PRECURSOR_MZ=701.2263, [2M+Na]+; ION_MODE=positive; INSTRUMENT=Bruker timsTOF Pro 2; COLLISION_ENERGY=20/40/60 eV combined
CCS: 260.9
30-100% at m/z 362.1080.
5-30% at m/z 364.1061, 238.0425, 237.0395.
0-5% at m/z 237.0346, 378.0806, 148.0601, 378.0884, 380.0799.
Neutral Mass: 339.1188
Precursor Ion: C28H42N10NaO2S4+
Formula: C14H21N5OS2
Rdbe: 7
Groups: thioether
Smiles: CCc1nnc(C(C)Sc2nnc(NC3CCCCC3)s2)o1
